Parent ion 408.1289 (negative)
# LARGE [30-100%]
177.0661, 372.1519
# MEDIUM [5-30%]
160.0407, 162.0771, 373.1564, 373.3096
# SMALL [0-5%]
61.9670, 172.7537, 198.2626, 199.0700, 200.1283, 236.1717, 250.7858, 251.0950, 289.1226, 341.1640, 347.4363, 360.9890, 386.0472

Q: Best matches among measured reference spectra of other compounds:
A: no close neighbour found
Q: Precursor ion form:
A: [M+Cl]-
Q: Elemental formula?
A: C20H21F2N3O2
Q: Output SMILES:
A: CN1CCC(NC(=O)CNC(=O)c2ccccc2)C1c1ccc(F)c(F)c1
Q: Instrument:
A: Bruker timsTOF Pro 2
Q: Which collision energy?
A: 40 eV
Q: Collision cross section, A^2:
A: 276.8
